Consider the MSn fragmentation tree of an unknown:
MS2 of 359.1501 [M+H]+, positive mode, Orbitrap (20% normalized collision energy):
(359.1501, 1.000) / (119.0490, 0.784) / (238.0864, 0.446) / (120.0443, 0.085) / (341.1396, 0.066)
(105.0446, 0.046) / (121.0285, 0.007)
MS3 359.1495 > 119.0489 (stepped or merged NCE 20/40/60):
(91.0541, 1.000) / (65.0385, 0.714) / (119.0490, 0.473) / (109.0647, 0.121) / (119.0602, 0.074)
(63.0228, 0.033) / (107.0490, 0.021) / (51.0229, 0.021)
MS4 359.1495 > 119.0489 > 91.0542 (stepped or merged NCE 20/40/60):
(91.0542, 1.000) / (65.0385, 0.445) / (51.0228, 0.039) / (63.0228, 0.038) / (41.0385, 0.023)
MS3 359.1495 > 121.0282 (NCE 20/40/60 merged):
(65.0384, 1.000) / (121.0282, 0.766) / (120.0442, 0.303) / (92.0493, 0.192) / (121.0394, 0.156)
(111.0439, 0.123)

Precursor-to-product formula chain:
C21H19N4O2+ -(C13H12N4O)-> C8H7O+ -(CO)-> C7H7+
1. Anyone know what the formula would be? C21H18N4O2
2. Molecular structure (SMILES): Cc1cccc(C(=O)Nc2ccc(C(=O)NN=Cc3cccnc3)cc2)c1
